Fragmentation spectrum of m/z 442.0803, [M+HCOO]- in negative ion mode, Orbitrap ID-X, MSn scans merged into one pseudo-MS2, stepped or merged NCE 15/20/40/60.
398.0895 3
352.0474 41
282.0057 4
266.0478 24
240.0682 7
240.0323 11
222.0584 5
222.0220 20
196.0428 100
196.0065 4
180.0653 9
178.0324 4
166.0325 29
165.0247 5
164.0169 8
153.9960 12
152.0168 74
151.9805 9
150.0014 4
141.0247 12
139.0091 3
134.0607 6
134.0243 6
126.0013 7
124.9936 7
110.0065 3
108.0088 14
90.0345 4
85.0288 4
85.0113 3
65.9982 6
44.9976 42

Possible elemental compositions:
C16H14F3N5O2S (+0.2 ppm), C17H19NO8S (-2.6 ppm), C11H23ClF2N3O4PS (+4.4 ppm); 89 CHNOPSFCl formulas within 5 ppm
Molecular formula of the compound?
C17H19NO8S
Major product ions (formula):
196.0428 C9H10NO2S-; 152.0168 C7H6NOS-; 44.9976 CHO2-
Note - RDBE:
9
Any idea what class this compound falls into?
Carboxylic acids and derivatives / Amino acids, peptides, and analogues
Give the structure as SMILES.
Cc1oc(=O)oc1COC(=O)C1=C(C2CCCO2)SC2C(C(C)O)C(=O)N12
